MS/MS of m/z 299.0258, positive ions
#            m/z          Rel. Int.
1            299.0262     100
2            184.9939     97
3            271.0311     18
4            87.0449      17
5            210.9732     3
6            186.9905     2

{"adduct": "[M+H]+", "formula": "C12H11ClN2O3S", "smiles": "O=C(Nc1nc2cc(Cl)ccc2s1)C1COCCO1", "name": "N-(5-chloro-1,3-benzothiazol-2-yl)-1,4-dioxane-2-carboxamide", "instrument": "Bruker timsTOF Pro 2", "collision_energy": "20 eV", "ccs": "166.5"}
